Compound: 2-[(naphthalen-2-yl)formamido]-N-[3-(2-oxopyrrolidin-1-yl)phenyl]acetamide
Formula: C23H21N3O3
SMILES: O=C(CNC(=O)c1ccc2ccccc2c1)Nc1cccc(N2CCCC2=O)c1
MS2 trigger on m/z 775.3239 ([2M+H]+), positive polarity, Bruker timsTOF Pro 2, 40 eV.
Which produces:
388.166 47 C23H22N3O3+
212.071 346 C13H10NO2+
184.076 24 C12H10NO+
177.103 999 C10H13N2O+
155.049 66 C11H7O+
Ion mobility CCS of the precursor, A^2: 276.1
